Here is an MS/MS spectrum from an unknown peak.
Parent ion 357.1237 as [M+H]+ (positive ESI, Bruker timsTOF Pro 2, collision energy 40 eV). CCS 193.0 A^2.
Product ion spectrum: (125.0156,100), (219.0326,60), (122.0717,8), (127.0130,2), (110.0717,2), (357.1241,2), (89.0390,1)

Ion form [M+H]+; neutral M computed as 357.1237 - 1.0073 = 356.1164.
Elemental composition C17H17ClN6O (+3.3 ppm, RDBE 12), picked from 99 formulas within 10 ppm.
Major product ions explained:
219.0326 C11H8ClN2O+, loss of C6H10N4
125.0156 C7H6Cl+, loss of C10H12N6O; chlorobenzyl
122.0717 C6H8N3+, loss of C11H10ClN3O
Proposed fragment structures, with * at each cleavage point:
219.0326 *C(=O)c1cnn(Cc2ccccc2Cl)c1
125.0156 *Cc1ccccc1Cl
122.0717 *Cc1nnc2n1CCC2
Solution: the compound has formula C17H17ClN6O and SMILES O=C(NCc1nnc2n1CCC2)c1cnn(Cc2ccccc2Cl)c1.
Similar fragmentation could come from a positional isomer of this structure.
